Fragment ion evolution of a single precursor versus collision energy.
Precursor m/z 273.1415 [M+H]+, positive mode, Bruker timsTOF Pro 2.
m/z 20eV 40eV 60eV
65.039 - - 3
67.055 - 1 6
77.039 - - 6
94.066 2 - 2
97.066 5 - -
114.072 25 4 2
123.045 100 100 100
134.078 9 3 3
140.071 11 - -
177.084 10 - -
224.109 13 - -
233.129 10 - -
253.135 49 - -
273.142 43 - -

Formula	C13H18F2N2O2
Smiles	Cc1cc(C)c(C(=O)NCC2CCNCC2(F)F)o1
Name	N-[(3,3-difluoropiperidin-4-yl)methyl]-3,5-dimethylfuran-2-carboxamide
